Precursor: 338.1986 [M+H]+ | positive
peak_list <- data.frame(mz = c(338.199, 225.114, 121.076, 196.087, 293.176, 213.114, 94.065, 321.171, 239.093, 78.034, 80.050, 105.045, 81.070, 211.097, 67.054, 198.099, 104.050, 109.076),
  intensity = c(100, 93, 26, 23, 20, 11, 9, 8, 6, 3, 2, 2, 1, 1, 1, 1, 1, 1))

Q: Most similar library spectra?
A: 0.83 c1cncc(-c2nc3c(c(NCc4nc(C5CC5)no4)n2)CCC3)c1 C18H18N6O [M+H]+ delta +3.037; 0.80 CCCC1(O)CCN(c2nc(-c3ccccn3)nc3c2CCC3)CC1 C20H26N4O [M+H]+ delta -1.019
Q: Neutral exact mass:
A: 337.1903
Q: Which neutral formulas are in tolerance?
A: C19H23N5O (+3.2 ppm), C15H28FNO6 (+3.7 ppm), C11H27N7O3S (+5.1 ppm), C16H29F2NO2S (+7.8 ppm); 21 CHNOPSFCl formulas within 10 ppm
Q: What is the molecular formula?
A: C19H23N5O
Q: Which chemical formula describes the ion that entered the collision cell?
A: C19H24N5O+
Q: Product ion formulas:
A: 321.171 C19H21N4O+, 293.176 C18H21N4+, 239.093 C13H11N4O+, 225.114 C13H13N4+, 213.114 C12H13N4+, 196.087 C12H10N3+, 121.076 C7H9N2+, 94.065 C6H8N+
Q: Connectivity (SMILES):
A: NC(=O)C1(CNc2nc(-c3ccccn3)nc3c2CCC3)CCCC1
Q: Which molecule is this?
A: 1-({[2-(pyridin-2-yl)-5H,6H,7H-cyclopenta[d]pyrimidin-4-yl]amino}methyl)cyclopentane-1-carboxamide
Q: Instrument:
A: Bruker timsTOF Pro 2
Q: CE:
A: 20/40/60 eV combined
Q: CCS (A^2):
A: 184.0
